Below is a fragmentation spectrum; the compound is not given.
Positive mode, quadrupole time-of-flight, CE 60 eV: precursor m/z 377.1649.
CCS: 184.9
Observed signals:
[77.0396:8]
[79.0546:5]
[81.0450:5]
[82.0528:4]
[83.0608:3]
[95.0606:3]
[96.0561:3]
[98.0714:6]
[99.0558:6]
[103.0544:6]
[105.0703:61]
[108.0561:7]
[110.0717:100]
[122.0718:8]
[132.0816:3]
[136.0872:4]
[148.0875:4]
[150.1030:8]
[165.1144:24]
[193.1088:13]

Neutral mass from [M+H]+: 377.1649 - 1.0073 = 376.1576 Da.
Of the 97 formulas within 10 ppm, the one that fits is C18H24N4O3S (+1.9 ppm, RDBE 9).
Formulas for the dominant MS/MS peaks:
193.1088 C9H13N4O+, loss of C9H12O2S
165.1144 C8H13N4+, loss of C10H12O3S
150.1030 C8H12N3+, loss of C10H13NO3S
122.0718 C6H8N3+, loss of C12H17NO3S
110.0717 C5H8N3+, loss of C13H17NO3S
108.0561 C5H6N3+, loss of C13H19NO3S
105.0703 C8H9+, loss of C10H16N4O3S
103.0544 C8H7+, loss of C10H18N4O3S
77.0396 C6H5+, loss of C12H20N4O3S; phenyl
Annotated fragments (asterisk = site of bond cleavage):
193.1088 *N(*)C1CCCN(c2ccnn2C)C1=O
122.0718 *CCN(*)c1ccnn1C
110.0717 *CN(*)c1ccnn1C
108.0561 *CN(*)c1ccnn1C
Structure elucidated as Cc1ccccc1CN(C1CCCN(c2ccnn2C)C1=O)S(C)(=O)=O; its formula is C18H24N4O3S.
